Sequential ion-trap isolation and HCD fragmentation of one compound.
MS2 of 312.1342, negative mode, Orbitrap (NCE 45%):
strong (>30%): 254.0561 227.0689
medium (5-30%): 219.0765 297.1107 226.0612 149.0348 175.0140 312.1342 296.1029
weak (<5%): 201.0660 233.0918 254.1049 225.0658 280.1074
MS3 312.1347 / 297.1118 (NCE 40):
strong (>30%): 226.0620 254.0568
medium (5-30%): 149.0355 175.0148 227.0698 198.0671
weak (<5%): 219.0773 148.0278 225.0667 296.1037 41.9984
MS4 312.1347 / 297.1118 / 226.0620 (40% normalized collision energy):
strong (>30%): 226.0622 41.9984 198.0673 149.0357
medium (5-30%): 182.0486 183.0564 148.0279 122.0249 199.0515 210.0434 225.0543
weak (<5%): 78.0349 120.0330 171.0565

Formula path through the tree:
C17H18N3O3-, minus CH3 gives C16H15N3O3-, minus C4H7O gives C12H8N3O2-
Question: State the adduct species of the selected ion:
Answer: [M-H]-
Question: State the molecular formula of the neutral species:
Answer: C17H19N3O3
Question: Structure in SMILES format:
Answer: COc1cc(NC(=O)c2cccnc2)ccc1NC(=O)C(C)C
Question: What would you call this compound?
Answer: N-[4-(isobutyrylamino)-3-methoxyphenyl]nicotinamide
